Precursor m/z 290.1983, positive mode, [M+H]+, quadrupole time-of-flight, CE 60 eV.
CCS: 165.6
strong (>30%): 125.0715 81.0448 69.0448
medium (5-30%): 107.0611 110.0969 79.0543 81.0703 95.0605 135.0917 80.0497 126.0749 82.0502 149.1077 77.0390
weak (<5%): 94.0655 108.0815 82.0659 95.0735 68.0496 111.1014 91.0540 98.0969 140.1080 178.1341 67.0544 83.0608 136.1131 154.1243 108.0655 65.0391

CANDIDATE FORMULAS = C15H23N5O (+2.6 ppm), C15H31NS2 (+4.3 ppm), C10H23F4N5 (+7.1 ppm); 8 CHNOPSFCl formulas within 10 ppm
FORMULA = C15H23N5O
RDBE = 7
GROUPS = alcohol; tertiary amine; piperidine; pyrazole
SMILES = OC(CN1CCC(Cn2cccn2)CC1)Cn1cccn1
